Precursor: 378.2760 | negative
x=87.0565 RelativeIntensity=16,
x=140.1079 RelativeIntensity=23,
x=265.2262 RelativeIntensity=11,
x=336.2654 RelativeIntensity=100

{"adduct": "[M-H]-", "candidate_formulas": "C21H37N3O3 (-0.6 ppm), C20H42ClNO3 (-5.4 ppm), C17H41N5S2 (+7.7 ppm), C22H35F2N3 (+8.9 ppm); 17 CHNOPSFCl formulas within 10 ppm", "formula": "C21H37N3O3", "precursor_ion": "C21H36N3O3-", "smiles": "C(NC(=O)CN(C)C(C)=O)C1CCC(CNC(=O)C2CCC(C)CC2)CC1", "instrument": "Bruker timsTOF Pro 2", "collision_energy": "40 eV", "ccs": "208.3"}
